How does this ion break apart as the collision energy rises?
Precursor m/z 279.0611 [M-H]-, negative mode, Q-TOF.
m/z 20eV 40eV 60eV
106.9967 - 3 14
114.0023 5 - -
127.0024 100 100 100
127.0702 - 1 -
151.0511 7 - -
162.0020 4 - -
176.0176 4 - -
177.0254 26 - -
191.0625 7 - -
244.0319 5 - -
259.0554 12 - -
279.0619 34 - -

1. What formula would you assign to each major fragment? 259.0554 C13H11N2O2S-; 177.0254 C9H7NOS-; 127.0024 C6H4FS-
2. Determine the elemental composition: C13H13FN2O2S
3. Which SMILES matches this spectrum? Cc1cc(NC(=O)C(C)Sc2ccccc2F)on1
